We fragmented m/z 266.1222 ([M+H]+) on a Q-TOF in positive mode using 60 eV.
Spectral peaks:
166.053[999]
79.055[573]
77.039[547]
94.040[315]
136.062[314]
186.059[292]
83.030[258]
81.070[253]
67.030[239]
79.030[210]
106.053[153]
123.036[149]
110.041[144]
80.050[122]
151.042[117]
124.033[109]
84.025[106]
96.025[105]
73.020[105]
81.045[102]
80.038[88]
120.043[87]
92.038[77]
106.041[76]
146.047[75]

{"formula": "C12H13F2N5", "smiles": "FC(F)c1nnc2ccc(NC3CC=CCC3)nn12"}
